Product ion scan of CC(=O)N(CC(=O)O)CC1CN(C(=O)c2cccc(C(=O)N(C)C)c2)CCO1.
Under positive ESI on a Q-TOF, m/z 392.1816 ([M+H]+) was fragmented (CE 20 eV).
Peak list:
strong (>30%): 304.166 350.172 374.172 392.183
medium (5-30%): 261.125
Ion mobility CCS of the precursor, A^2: 187.9
